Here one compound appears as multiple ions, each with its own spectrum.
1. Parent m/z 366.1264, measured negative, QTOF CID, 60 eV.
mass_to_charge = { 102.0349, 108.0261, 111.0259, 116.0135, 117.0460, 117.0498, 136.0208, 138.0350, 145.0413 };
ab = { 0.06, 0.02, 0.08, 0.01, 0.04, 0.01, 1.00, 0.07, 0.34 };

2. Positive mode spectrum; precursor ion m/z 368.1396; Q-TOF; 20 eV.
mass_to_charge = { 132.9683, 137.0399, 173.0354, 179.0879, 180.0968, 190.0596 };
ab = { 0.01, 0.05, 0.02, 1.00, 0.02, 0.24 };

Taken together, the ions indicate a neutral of 367.1337 from 366.1264 as [M-H]-; 367.1323 from 368.1396 as [M+H]+.
- Formula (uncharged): C20H18FN3O3
- Main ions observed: from the [M-H]- precursor, 136.0208 C7H3FNO-, 117.0460 C7H5N2-, 111.0259 C6H4FO-, 102.0349 C7H4N-
- Give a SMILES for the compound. CC1(C)CC(NC(=O)c2n[nH]c(=O)c3ccccc23)c2cc(F)ccc2O1
